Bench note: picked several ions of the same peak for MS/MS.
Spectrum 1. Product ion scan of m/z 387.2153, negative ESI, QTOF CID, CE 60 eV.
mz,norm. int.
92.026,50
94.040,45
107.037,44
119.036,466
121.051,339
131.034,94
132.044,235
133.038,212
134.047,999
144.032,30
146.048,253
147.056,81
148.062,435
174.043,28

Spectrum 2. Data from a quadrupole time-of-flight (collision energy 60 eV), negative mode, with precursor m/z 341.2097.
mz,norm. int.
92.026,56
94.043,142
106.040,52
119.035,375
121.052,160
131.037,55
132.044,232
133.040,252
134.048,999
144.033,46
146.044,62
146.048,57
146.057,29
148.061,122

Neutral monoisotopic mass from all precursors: 342.2171 from 387.2153 as [M+HCOO]-; 342.2170 from 341.2097 as [M-H]-.
FORMULA: C18H26N6O
FRAGMENTS: from the [M-H]- precursor, 146.048 C6H4N5-; 134.048 C5H4N5-; 131.037 C6H3N4-; 121.052 C5H5N4-; 119.035 C5H3N4-
SMILES: C12CC(CCC1CCNC(=O)Cn1cnc3c(N)ncnc31)C2(C)C
